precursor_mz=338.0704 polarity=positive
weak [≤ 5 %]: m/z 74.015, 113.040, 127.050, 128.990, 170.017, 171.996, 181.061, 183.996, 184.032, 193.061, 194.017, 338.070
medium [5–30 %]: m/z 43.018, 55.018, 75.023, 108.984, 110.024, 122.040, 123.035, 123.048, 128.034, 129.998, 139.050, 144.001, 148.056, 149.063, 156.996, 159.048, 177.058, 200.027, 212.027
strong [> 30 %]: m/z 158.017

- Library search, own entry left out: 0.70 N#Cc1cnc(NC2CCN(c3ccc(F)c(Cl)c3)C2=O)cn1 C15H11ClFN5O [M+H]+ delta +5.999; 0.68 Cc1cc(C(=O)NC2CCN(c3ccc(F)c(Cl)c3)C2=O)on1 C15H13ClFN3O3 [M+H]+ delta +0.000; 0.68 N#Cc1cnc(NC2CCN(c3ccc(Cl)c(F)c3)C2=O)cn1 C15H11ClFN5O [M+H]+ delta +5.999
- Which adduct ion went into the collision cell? [M+H]+
- Formula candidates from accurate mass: C15H13ClFN3O3 (+0.5 ppm), C13H15ClF3N3S (+1.2 ppm), C9H14ClFN7O2P (+3.6 ppm), C18H12ClN3O2 (+3.9 ppm); 45 CHNOPSFCl formulas within 5 ppm
- Neutral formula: C15H13ClFN3O3
- Can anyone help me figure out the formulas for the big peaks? 212.027 C10H8ClFNO+, 158.017 C7H6ClFN+, 123.048 C7H6FN+
- Candidate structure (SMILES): c1(F)ccc(NC(=O)C2CN(C(=O)c3cc(C)on3)C2)cc1Cl
- Instrument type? Orbitrap ID-X, MSn scans merged into one pseudo-MS2
- Energy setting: merged NCE 20/30/40/60
